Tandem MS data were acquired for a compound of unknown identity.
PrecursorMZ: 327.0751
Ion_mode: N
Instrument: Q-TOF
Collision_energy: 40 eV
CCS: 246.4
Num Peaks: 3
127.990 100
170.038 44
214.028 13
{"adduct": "[M-H]-", "formula": "C14H17ClN2O5", "smiles": "c1(C(=O)N2CCOCC2C(=O)O)cnc(OC(C)C)c(Cl)c1", "name": "4-[5-chloro-6-(propan-2-yloxy)pyridine-3-carbonyl]morpholine-3-carboxylic acid"}
